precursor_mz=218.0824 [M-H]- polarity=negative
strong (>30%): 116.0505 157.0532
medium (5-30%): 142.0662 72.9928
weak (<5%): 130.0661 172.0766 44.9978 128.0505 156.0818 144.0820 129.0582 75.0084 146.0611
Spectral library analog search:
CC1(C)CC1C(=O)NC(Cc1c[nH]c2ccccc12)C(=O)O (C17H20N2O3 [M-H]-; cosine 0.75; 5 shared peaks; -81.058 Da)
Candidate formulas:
C12H13NO3 (+0.6 ppm), C7H14ClN5O (+4.5 ppm), C9H14FNO4 (-4.6 ppm); 4 CHNOPSFCl formulas within 5 ppm
So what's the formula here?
C12H13NO3
Fragmentation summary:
157.0532 C10H7NO-; 142.0662 C10H8N-; 130.0661 C9H8N-; 116.0505 C8H6N-; 72.9928 C2HO3-
Double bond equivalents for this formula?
7
SMILES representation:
CC(c1c[nH]c2ccccc12)C(O)C(=O)O
Which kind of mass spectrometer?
Orbitrap ID-X
Energy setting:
60% (normalized)
